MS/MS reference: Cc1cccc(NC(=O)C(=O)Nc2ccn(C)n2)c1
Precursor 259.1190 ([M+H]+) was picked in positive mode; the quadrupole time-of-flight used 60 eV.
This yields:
strong [>30%]:
91.055 [C7H7+]	96.057 [C4H6N3+]	124.051 [C5H6N3O+]
medium [5-30%]:
69.009 [C2HN2O+]	77.040 [C6H5+]	79.056 [C6H7+]	81.045 [C4H5N2+]	83.025	93.058 [C6H7N+]	98.072 [C4H8N3+]	106.066 [C7H8N+]	109.027
weak [<5%]:
69.045 [C3H5N2+]	83.048	108.083 [C7H10N+]
CCS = 165.4
